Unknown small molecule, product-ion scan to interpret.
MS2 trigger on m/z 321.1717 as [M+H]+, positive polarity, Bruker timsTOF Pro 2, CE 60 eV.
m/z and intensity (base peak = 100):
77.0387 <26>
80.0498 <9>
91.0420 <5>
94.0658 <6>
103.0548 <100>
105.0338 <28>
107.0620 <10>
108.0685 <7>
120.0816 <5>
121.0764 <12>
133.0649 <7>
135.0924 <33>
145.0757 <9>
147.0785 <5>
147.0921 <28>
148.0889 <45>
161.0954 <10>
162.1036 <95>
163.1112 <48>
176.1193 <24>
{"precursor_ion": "C19H21N4O+", "fragments": "162.1036 C9H12N3+, 148.0889 C8H10N3+, 135.0924 C8H11N2+", "diagnostic_ions": "77.0387 = phenyl", "formula": "C19H20N4O", "smiles": "CCc1ncc2c(n1)CN(Cc1ncc(-c3ccccc3)o1)CC2", "name": "2-({2-ethyl-5H,6H,7H,8H-pyrido[3,4-d]pyrimidin-7-yl}methyl)-5-phenyl-1,3-oxazole"}
